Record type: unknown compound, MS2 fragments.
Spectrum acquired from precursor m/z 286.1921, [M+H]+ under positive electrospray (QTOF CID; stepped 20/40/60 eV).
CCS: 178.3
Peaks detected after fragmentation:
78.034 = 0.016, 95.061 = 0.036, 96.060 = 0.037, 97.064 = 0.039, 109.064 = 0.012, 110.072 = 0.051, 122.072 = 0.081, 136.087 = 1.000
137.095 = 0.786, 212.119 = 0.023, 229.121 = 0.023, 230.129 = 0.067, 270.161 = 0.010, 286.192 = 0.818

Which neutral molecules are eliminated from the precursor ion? C4H8 (butene) to 230.129
Chemical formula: C17H23N3O
Detected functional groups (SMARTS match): benzene ring
Give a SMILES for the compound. CC(C)(C)c1ccc(OCc2nnc3n2CCCC3)cc1
